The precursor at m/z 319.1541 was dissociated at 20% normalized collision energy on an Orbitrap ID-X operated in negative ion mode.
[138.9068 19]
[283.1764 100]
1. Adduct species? [M+Cl]-
2. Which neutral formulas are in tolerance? C11H26F2N4S (+0.3 ppm), C13H24N4O3 (-0.5 ppm), C8H25ClN8O (+2.5 ppm), C10H25FN4O4 (-4.5 ppm)
3. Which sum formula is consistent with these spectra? C13H24N4O3
4. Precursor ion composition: C13H24ClN4O3-
5. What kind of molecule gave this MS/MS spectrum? Carboxylic acids and derivatives / Amino acids, peptides, and analogues
6. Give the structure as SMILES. CC(C)CC(NC(=O)C1CCCN1)C(=O)NCC(N)=O
7. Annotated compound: Melanostatin
